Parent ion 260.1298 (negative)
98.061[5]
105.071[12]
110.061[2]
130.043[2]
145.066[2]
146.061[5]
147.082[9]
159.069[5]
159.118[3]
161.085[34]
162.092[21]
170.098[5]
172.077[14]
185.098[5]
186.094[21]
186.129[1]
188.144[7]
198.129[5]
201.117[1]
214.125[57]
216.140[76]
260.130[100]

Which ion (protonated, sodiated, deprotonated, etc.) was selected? [M-H]-
What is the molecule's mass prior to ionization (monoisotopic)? 261.1365
Possible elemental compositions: C8H19N7OS (-0.4 ppm), C15H19NO3 (+2.2 ppm), C13H21F2NS (+3.1 ppm); 9 CHNOPSFCl formulas within 10 ppm
Chemical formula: C15H19NO3
What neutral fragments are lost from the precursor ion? CO2 (carbon dioxide) to 216.140, CH2O2 (formic acid (or H2O + CO)) to 214.125
Structure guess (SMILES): CCc1ccccc1C(=O)N(CC(=O)O)CC1CC1
Name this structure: 2-[N-(cyclopropylmethyl)-1-(2-ethylphenyl)formamido]acetic acid
Instrument: Bruker timsTOF Pro 2
Which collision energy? 20 eV
Collision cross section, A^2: 165.3
